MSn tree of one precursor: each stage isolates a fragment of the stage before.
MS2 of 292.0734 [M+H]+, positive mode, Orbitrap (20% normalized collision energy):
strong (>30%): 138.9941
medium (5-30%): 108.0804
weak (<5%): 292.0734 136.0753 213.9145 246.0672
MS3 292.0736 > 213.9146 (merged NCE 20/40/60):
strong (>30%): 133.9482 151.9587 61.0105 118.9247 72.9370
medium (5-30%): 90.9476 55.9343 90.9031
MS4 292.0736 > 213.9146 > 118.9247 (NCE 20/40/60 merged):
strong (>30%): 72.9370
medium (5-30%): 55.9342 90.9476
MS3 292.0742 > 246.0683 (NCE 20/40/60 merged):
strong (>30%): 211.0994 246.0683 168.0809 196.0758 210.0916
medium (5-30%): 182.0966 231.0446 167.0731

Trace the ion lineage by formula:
C15H15ClNO3+ -(CH2O2)-> C14H13ClNO+
So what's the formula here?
C15H14ClNO3
Compound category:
Carbonyl compounds
Which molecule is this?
zomepirac
Identify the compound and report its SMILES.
Clc1ccc(C(=O)c2c(C)cc(CC(=O)O)n2C)cc1
